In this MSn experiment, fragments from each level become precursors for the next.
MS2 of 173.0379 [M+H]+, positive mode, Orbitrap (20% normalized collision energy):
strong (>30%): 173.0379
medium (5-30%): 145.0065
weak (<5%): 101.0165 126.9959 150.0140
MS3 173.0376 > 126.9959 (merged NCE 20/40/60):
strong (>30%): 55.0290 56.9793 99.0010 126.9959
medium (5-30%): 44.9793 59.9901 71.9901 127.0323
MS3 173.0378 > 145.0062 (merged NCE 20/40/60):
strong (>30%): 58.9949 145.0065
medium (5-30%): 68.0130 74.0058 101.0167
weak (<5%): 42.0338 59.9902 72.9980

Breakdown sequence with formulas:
C6H9N2O2S+ -(C2H6O)-> C4H3N2OS+
C6H9N2O2S+ -(C2H4)-> C4H5N2O2S+
formula	C6H8N2O2S
smiles	CCNc1ncc(C(=O)O)s1
